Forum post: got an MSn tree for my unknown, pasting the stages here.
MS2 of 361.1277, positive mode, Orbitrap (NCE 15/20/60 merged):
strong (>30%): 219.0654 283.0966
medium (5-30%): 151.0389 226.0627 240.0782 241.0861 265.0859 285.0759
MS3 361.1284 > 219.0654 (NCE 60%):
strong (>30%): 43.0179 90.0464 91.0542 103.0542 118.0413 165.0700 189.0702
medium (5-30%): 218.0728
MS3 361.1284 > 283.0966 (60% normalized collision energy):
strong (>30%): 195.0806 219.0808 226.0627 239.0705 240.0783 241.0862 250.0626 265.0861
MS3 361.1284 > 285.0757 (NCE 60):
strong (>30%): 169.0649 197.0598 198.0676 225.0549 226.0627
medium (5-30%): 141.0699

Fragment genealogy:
C19H21O7+ -(C7H10O3)-> C12H11O4+
C19H21O7+ -(C2H6O3)-> C17H15O4+
C19H21O7+ -(C3H8O2)-> C16H13O5+
1. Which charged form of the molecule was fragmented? [M+H]+
2. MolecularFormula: C19H20O7
3. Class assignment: Organoheterocyclic compounds / Benzofurans
4. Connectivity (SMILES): COC(=O)C1C(CC(C)=O)C=CC(O)C12Oc1cc(C)cc(O)c1C2=O
